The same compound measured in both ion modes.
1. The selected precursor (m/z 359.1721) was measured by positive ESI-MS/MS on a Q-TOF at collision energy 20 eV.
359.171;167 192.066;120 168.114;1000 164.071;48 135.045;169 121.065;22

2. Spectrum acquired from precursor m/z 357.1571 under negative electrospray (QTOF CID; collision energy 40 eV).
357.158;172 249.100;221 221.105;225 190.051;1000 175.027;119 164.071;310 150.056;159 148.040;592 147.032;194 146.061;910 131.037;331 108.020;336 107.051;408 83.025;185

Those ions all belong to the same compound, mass 358.1648 from 359.1721 as [M+H]+; 358.1644 from 357.1571 as [M-H]-.
Composition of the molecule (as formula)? C18H22N4O4
Dominant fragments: from the [M-H]- precursor, 190.051 C10H8NO3-; 148.040 C8H6NO2-; 146.061 C9H8NO-; 108.020 C4H2N3O-; 107.051 C7H7O-
Compound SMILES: COc1cccc(C(=O)NCC(=O)Nc2cnn(CC3CCCO3)c2)c1
